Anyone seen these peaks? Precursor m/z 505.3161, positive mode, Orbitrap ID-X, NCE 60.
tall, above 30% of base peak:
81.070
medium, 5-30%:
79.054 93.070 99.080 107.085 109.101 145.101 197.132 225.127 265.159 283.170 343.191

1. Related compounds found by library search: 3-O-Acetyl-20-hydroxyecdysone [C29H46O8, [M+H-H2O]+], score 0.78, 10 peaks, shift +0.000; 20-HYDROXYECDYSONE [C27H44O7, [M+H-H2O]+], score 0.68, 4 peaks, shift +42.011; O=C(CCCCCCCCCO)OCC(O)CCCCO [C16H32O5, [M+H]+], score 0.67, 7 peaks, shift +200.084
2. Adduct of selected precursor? [M+H-H2O]+
3. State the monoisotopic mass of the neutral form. 522.3193
4. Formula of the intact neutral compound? C29H46O8
5. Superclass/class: Lipids and lipid-like molecules > Steroids and steroid derivatives
6. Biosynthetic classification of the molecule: Terpenoids / Steroids / Ecdysteroids
7. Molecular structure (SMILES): CC(=O)OC1CC2(C)C(CC1O)C(=O)C=C1C2CCC2(C)C(C(C)(O)C(O)CCC(C)(C)O)CCC12O
8. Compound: 2-O-Acetyl-20-hydroxyecdysone
9. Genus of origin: Rhaponticum
